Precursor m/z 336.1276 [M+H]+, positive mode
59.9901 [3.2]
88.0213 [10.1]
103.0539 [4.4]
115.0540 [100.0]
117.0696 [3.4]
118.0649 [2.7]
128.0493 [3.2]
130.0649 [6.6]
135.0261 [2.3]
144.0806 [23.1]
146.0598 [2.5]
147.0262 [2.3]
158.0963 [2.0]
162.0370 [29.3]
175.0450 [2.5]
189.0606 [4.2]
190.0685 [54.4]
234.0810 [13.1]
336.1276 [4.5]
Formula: C18H17N5S
Smiles: c1ccccc1-n1nnnc1SCCNCC#Cc1ccccc1
Instrument: Orbitrap ID-X
Collision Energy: stepped or merged NCE 15/20/60
